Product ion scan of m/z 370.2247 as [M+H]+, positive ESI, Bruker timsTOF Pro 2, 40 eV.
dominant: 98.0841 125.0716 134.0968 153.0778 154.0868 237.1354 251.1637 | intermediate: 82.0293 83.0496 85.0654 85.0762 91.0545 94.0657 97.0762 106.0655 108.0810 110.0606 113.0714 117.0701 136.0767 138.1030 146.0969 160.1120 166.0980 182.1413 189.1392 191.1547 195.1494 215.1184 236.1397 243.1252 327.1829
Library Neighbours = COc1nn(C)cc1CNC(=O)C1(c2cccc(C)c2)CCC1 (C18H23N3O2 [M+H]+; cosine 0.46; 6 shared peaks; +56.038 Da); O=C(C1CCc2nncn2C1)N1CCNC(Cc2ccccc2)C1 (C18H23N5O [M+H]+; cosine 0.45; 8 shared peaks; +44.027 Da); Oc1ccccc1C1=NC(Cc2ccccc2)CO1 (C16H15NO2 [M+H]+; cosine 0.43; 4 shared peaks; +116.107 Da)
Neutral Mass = 369.2165
Formula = C20H27N5O2
Fragments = 237.1354 C11H17N4O2+; 191.1547 C12H19N2+; 153.0778 C6H9N4O+; 134.0968 C9H12N+; 125.0716 C6H9N2O+; 117.0701 C9H9+; 98.0841 C5H10N2+; 91.0545 C7H7+
Smiles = c1ccccc1CC1CN(C(=O)c2cn(C3CCOCC3)nn2)CCN1C
